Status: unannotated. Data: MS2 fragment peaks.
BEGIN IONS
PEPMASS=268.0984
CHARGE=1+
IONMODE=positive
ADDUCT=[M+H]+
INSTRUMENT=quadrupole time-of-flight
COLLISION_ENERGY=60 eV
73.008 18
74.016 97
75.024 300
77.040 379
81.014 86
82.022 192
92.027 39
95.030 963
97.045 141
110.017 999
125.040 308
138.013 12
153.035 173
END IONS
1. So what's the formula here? C13H14FNO4
2. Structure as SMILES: COc1cccc(C(=O)NC2(C(=O)O)CCC2)c1F
